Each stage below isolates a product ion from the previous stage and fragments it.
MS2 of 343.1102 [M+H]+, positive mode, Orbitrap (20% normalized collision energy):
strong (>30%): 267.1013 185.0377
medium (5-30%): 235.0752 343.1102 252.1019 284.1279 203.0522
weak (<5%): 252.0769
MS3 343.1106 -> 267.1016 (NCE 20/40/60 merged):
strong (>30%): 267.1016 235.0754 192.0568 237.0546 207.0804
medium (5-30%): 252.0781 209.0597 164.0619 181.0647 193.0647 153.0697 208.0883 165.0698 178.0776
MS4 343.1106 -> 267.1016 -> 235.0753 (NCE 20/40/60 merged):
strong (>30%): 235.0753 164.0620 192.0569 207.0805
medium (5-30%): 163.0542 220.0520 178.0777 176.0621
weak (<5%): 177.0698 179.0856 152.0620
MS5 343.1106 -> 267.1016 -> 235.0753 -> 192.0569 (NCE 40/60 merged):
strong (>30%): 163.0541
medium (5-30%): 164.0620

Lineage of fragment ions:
C18H19N2O3S+ -(CH4N2S)-> C17H15O3+ -(CH4O)-> C16H11O2+ -(C2H3O)-> C14H8O+
Give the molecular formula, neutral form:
C18H18N2O3S
Resolved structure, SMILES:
COC(=O)C1=C(C)NC(=S)NC1c1ccc(OC)c2ccccc12
